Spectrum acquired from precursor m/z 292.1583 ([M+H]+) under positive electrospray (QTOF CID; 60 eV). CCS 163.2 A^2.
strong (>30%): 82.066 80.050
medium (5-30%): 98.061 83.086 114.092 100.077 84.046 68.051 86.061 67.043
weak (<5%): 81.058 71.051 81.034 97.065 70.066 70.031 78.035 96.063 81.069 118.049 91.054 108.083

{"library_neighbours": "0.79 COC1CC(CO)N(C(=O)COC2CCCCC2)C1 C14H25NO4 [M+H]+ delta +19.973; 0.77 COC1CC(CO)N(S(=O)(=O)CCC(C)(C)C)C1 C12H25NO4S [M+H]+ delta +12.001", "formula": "C13H25NO4S", "fragments": "114.092 C6H12NO+; 100.077 C5H10NO+; 98.061 C5H8NO+; 84.046 C4H6NO+; 83.086 C6H11+; 82.066 C5H8N+; 80.050 C5H6N+; 68.051 C4H6N+", "smiles": "COCC1CC(OC)CN1S(=O)(=O)CC1CCCC1"}
